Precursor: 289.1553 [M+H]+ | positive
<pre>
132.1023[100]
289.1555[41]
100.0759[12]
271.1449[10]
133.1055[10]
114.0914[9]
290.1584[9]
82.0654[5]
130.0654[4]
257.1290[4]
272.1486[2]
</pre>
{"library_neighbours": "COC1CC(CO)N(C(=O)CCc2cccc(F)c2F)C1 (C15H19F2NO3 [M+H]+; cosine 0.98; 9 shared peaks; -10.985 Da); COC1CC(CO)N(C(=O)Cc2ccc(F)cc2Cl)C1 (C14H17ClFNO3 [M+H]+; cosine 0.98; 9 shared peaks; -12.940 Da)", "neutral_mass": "288.1474", "formula": "C16H20N2O3", "neutral_losses": "H2O (water) to 271.1449", "smiles": "c1cc(CCC(=O)N2CC(OC)CC2CO)ccc1C#N", "instrument": "Bruker timsTOF Pro 2", "collision_energy": "20 eV", "ccs": "168.5"}
